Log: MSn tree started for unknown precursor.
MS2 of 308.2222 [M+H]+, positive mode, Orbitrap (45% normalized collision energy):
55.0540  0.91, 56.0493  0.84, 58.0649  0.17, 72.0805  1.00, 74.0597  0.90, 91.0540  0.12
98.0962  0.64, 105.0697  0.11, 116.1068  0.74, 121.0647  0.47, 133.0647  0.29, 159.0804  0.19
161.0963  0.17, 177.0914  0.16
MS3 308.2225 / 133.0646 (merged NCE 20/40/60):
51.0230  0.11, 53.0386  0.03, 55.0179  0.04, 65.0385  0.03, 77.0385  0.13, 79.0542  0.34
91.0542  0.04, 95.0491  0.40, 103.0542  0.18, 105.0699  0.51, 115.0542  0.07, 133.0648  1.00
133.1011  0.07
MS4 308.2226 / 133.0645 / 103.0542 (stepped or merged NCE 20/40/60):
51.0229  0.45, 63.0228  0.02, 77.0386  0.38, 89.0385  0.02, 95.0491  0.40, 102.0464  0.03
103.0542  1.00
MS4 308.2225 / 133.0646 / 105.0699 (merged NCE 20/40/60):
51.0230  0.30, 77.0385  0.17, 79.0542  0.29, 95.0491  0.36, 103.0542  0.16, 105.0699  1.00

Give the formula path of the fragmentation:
C18H30NO3+, minus C9H21NO2 gives C9H9O+, minus CH2O gives C8H7+
C18H30NO3+, minus C9H21NO2 gives C9H9O+, minus CO gives C8H9+
formula	C18H29NO3
class	Tyrosols and derivatives
name	Levobetaxolol
smiles	CC(C)NCC(O)COc1ccc(CCOCC2CC2)cc1
